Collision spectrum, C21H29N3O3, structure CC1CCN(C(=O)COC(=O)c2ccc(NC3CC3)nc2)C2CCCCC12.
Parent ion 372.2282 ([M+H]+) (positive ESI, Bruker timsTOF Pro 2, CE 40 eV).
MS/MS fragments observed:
98.0968 35 C6H12N+
133.0765 46 C8H9N2+
134.0605 39 C8H8NO+
149.1079 32 C9H13N2+
152.1439 73 C10H18N+
161.0717 999 C9H9N2O+
166.1598 171 C11H20N+
179.0823 81 C9H11N2O2+
372.2282 27 C21H30N3O3+
Collision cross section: 203.5
